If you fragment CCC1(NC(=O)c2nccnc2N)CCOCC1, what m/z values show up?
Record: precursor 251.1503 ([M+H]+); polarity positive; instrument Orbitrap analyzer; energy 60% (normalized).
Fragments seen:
(41.0385,4), (43.0177,3), (55.0540,19), (67.0288,28), (67.0539,8), (69.0696,16), (71.0488,2), (94.0396,100), (95.0852,5), (112.0502,81), (140.0451,23)
